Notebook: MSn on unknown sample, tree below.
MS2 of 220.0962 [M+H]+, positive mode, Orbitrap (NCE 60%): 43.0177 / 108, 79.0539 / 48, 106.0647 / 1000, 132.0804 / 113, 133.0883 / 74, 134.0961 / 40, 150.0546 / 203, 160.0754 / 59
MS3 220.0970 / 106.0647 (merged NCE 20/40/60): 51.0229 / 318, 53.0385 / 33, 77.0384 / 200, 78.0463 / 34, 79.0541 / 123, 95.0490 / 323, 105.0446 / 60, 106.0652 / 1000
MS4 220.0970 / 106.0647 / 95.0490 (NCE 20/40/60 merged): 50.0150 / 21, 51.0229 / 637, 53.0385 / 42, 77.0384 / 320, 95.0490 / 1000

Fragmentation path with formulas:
C12H14NO3+, minus C5H6O3 gives C7H8N+
1. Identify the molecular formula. C12H13NO3
2. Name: 1-acetyl-1,2,3,4-tetrahydroquinoline-6-carboxylic acid
3. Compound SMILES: CC(=O)N1CCCc2cc(C(=O)O)ccc21
